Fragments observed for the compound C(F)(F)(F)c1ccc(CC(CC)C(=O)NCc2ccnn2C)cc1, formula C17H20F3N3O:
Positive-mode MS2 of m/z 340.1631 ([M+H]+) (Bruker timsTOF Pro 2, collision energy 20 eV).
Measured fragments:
SHORT, 0-5%	83.061 [C4H7N2+]; 181.083; 201.089 [C11H12F3+]; 213.083; 221.090; 263.136; 291.130 [C16H17F2N2O+]
MEDIUM, 5-30%	95.061; 131.042
TALL, 30-100%	300.152 [C17H19FN3O+]; 320.158 [C17H20F2N3O+]; 340.164 [C17H21F3N3O+]
Collision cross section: 168.8
